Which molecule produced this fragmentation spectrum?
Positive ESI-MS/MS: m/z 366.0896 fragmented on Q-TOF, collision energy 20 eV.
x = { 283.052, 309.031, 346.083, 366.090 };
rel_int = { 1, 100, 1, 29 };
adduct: [M+H]+
formula: C17H14F3N3OS
smiles: Cc1nn(-c2cccc(C(F)(F)F)c2)c2sc(C(=O)NC3CC3)cc12
